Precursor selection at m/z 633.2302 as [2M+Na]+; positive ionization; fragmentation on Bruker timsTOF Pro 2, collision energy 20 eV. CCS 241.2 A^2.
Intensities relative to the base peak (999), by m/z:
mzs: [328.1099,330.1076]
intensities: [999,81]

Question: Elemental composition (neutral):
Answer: C15H19N3O2S
